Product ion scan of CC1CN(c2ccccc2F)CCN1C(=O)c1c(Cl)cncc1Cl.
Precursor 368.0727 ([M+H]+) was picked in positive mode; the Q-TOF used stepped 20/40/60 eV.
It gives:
S [over 30%]: m/z 145.9565, 173.9514, 216.9938, 368.0734
M [5 to 30%]: m/z 109.9799, 118.9456, 138.0721, 152.0878, 257.0251, 311.0154
W [up to 5%]: m/z 83.9770, 110.0463, 124.0564, 136.0564, 137.0641, 325.0319
CCS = 179.4
